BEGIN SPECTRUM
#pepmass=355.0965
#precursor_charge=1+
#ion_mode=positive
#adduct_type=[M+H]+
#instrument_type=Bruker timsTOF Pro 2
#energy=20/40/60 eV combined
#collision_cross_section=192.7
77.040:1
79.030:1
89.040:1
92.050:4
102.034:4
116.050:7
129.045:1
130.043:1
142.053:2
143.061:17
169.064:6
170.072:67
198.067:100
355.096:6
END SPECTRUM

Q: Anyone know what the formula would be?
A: C18H15ClN4O2
Q: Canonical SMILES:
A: COc1cc(Cl)ccc1NC(=O)c1cccc(Nc2cnccn2)c1
